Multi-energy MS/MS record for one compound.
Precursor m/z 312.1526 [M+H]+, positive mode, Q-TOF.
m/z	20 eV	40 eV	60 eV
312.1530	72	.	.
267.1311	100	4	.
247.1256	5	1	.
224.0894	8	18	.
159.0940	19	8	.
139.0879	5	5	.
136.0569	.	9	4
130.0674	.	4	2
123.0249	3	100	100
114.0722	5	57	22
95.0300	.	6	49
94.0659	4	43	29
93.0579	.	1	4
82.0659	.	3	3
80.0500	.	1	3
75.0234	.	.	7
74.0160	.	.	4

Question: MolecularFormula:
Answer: C15H19F2N3O2
Question: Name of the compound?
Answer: N-{[(2S,4S)-1-(carbamoylmethyl)-4-fluoropyrrolidin-2-yl]methyl}-2-fluoro-N-methylbenzamide
Question: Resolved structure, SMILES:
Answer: CN(CC1CC(F)CN1CC(N)=O)C(=O)c1ccccc1F
